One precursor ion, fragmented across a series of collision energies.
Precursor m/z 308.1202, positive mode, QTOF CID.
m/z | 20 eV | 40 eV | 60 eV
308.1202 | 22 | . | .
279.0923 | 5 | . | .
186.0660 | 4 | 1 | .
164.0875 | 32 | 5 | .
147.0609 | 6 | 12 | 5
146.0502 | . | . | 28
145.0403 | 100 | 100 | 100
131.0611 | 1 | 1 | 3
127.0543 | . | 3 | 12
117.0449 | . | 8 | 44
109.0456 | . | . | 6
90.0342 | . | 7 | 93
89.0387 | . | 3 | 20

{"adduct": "[M+H-H2O]+", "fragments": "164.0875 C10H11FN+, 147.0609 C10H8F+, 145.0403 C8H5N2O+, 127.0543 C10H7+, 117.0449 C7H5N2+, 89.0387 C7H5+", "formula": "C18H16FN3O2", "smiles": "O=C(c1n[nH]c2ccccc12)N1CC(O)CC1c1ccc(F)cc1"}
